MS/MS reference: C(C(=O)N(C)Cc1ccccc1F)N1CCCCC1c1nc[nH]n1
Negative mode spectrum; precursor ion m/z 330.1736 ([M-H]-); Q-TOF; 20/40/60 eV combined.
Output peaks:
81.0325 = 0.06; 94.0399 = 0.11; 107.0485 = 0.05; 120.0559 = 0.04; 134.0716 = 0.02; 136.0882 = 0.02; 151.0984 = 0.04; 163.0984 = 0.77; 191.0939 = 0.37; 330.1729 = 1.00
CCS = 189.1
